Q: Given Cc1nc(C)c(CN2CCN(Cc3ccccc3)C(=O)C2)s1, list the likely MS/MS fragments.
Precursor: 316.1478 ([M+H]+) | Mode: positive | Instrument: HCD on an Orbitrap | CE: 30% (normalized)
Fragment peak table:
tall: [114.0370, 126.0370, 175.1228, 203.1177, 316.1474]
medium: [72.0806, 91.0541, 132.0806, 191.1177]
